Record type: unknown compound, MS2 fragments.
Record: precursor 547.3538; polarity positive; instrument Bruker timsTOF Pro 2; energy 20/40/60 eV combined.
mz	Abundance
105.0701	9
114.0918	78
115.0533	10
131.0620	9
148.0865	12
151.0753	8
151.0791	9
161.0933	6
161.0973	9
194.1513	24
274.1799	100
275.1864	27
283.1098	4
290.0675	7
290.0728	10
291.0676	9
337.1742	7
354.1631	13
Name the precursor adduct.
[2M+H]+
Molecular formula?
C17H23NO2
Structure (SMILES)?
C1CC(NC(=O)C2CC2(C)C)(c2ccccc2)CCO1
